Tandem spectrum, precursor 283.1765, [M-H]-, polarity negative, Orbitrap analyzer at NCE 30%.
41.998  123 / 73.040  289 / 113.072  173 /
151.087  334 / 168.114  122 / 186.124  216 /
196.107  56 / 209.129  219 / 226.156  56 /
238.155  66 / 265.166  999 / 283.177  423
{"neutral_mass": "284.1848", "formula": "C13H24N4O3", "class": "Organic acids and derivatives > Carboxylic acids and derivatives > Amino acids, peptides, and analogues", "smiles": "CC(C)CC(NC(=O)C1CCCN1)C(=O)NCC(N)=O", "name": "Melanostatin"}
